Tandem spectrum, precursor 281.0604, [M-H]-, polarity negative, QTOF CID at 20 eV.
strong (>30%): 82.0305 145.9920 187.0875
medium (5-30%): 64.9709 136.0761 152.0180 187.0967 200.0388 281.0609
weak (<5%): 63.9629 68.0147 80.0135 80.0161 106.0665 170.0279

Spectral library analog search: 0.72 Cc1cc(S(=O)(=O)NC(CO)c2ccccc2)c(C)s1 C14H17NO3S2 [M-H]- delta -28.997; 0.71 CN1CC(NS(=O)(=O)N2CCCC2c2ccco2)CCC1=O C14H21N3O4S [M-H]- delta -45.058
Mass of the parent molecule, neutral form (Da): 282.0674
Top-ranked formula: C12H14N2O4S
Parent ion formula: C12H13N2O4S-
Translate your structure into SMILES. O=S(=O)(Cc1ccon1)NC(CO)c1ccccc1
